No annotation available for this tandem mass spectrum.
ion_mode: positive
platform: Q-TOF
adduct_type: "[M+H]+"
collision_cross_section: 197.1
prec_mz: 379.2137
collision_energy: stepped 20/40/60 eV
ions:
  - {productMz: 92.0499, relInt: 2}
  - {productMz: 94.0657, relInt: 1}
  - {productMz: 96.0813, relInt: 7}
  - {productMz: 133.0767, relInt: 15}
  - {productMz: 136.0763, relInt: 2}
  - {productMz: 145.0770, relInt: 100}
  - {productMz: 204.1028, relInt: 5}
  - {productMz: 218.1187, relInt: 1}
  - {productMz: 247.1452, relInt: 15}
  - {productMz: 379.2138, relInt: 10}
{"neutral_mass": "378.2056", "precursor_ion": "C22H27N4O2+", "fragments": "247.1452 C14H19N2O2+; 204.1028 C12H14NO2+; 145.0770 C9H9N2+; 133.0767 C8H9N2+; 96.0813 C6H10N+", "formula": "C22H26N4O2", "rdbe": "12", "groups": "amide, methoxy, tertiary amine, benzene ring, pyridine, piperidine, imidazole", "name": "N-(2-methoxyphenyl)-1-({8-methylimidazo[1,2-a]pyridin-3-yl}methyl)piperidine-4-carboxamide", "smiles": "COc1ccccc1NC(=O)C1CCN(Cc2cnc3c(C)cccn23)CC1"}
